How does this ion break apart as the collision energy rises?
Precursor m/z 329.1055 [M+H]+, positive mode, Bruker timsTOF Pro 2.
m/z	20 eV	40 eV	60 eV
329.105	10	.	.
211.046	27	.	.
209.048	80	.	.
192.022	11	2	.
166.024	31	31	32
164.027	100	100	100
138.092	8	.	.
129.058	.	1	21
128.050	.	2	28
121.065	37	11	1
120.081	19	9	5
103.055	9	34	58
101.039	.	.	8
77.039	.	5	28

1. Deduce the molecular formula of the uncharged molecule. C18H17ClN2O2
2. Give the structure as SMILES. c1cccc(C(CO)NC(=O)Cc2c[nH]c3ccc(Cl)cc23)c1
